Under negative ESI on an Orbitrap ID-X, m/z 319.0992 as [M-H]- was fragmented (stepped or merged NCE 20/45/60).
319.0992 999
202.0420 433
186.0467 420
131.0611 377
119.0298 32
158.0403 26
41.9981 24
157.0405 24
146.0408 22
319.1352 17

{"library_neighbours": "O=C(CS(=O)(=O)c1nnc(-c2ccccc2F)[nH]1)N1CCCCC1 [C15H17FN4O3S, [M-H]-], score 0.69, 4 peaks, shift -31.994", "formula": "C18H13FN4O", "fragments": "131.0611 C8H7N2-", "rdbe": "14", "smiles": "Cc1ccccc1-c1noc(-c2cc(-c3ccc(F)cc3)n[nH]2)n1"}
